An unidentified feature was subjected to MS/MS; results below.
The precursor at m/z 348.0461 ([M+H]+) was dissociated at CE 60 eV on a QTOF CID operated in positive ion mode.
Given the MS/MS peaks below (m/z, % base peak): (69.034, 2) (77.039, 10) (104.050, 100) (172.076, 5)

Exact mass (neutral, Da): 347.0383
Parent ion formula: C17H15ClNO3S+
Major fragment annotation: 172.076 C11H10NO+, 77.039 C6H5+
Fragment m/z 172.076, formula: C11H10NO+
Proposed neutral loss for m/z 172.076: C6H5ClO2S
Characteristic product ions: 77.039 = phenyl
Neutral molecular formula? C17H14ClNO3S
Unsaturation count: 11
Anyone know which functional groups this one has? sulfone, benzene ring, aryl chloride
Structure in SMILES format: C(c1nc(-c2ccccc2)oc1C)S(=O)(=O)c1ccccc1Cl
Compound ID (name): 4-[(2-chlorobenzenesulfonyl)methyl]-5-methyl-2-phenyl-1,3-oxazole
